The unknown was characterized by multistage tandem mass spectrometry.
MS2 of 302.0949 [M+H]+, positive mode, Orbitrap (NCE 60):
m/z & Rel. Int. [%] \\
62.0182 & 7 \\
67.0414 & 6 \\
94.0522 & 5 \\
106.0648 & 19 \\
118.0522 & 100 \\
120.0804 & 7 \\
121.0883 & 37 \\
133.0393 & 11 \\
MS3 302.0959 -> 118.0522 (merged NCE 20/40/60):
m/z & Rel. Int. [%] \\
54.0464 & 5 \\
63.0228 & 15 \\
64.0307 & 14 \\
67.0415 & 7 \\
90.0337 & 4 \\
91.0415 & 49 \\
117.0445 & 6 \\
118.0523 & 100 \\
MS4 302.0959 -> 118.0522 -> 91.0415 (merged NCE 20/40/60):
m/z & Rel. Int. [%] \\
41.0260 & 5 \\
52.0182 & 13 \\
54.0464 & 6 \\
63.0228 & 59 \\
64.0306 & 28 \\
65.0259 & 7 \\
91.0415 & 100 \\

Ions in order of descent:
C15H16N3O2S+ -(C8H10NO2S)-> C7H6N2+ -(CHN)-> C6H5N+
Question: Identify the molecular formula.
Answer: C15H15N3O2S
Question: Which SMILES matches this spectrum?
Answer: Cc1ccc(C)c(NS(=O)(=O)c2c[nH]c3ncccc23)c1
Question: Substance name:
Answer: N-(2,5-dimethylphenyl)-1H-pyrrolo[2,3-b]pyridine-3-sulfonamide
